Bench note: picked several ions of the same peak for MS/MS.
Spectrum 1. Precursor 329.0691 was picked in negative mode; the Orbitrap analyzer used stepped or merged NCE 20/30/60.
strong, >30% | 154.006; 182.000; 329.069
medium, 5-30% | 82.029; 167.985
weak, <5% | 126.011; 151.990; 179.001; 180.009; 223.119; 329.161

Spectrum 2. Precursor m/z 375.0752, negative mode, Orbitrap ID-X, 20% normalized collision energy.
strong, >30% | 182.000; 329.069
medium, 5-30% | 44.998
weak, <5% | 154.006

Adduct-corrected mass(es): 330.0764 from 329.0691 as [M-H]-, 330.0770 from 375.0752 as [M+HCOO]-.
- Identify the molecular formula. C17H15ClN2O3
- Peak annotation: from the [M+HCOO]- precursor, 329.069 C17H14ClN2O3-
- What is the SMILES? CC(NC(=O)Cn1c(=O)oc2ccc(Cl)cc21)c1ccccc1
